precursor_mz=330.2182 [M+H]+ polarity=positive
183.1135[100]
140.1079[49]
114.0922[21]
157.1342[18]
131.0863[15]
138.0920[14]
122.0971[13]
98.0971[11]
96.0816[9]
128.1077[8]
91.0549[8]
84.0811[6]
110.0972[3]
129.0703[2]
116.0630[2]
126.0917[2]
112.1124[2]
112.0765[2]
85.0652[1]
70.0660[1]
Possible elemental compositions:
C11H29ClFN7O (+0.9 ppm), C19H27N3O2 (+1.8 ppm), C18H32ClNO2 (-3.7 ppm), C12H24FN9O (+6.5 ppm), C17H26F3N3 (+9.2 ppm); 20 CHNOPSFCl formulas within 10 ppm
Proposed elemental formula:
C19H27N3O2
For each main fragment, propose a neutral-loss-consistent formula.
183.1135 C9H15N2O2+, 157.1342 C8H17N2O+, 140.1079 C8H14NO+, 138.0920 C8H12NO+, 131.0863 C10H11+, 122.0971 C8H12N+, 114.0922 C6H12NO+, 98.0971 C6H12N+
Candidate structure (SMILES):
O=C(NCC1CN2CCCC2CO1)NCC1CC1c1ccccc1
Which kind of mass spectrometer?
Bruker timsTOF Pro 2
Collision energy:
40 eV
Collision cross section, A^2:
171.4
